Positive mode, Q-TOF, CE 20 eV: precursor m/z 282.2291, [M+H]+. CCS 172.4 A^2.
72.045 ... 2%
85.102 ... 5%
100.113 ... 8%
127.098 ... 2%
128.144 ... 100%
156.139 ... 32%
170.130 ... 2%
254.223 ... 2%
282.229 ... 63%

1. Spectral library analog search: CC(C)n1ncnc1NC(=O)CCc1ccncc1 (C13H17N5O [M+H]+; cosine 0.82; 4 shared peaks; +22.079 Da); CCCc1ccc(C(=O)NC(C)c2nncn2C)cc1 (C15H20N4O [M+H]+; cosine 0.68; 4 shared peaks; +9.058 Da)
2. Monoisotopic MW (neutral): 281.2216
3. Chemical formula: C14H27N5O
4. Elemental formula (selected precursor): C14H28N5O+
5. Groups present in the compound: amide
6. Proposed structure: CC(C(=O)NC(C)C(C)(C)C)n1nnnc1C(C)(C)C
7. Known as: 2-(5-tert-butyl-1H-1,2,3,4-tetrazol-1-yl)-N-(3,3-dimethylbutan-2-yl)propanamide
